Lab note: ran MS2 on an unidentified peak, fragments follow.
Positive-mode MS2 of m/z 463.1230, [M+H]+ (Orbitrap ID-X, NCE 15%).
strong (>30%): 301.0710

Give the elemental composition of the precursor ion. C22H23O11+. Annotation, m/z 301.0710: C16H13O6+. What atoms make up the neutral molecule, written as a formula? C22H22O11. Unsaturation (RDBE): 12. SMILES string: COc1cc(O)c2c(=O)c(-c3ccc(O)cc3OC3OC(CO)C(O)C(O)C3O)coc2c1.
